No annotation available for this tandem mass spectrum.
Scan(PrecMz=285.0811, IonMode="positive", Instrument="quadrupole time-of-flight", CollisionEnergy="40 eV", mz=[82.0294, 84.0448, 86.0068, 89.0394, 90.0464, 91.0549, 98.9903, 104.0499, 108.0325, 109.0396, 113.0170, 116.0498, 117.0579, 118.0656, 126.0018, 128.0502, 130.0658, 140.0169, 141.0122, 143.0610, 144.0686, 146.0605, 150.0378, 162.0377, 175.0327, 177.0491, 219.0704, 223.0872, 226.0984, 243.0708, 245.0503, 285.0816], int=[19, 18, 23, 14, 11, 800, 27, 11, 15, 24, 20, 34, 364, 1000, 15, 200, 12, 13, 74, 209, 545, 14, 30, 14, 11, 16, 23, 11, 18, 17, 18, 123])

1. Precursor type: [M+H]+
2. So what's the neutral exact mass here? 284.0732
3. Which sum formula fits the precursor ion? C14H13N4OS+
4. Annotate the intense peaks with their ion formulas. 118.0656 C8H8N+, 117.0579 C8H7N+, 116.0498 C8H6N+, 91.0549 C7H7+
5. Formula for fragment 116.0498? C8H6N+
6. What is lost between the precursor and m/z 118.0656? C6H5N3OS
7. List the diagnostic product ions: 91.0549 = benzyl/tropylium
8. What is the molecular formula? C14H12N4OS
9. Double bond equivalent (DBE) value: 11
10. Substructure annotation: aniline nitrogen; benzene ring; pyrimidine
11. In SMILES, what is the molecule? Cc1cc(=O)n2nc(N3CCc4ccccc43)sc2n1
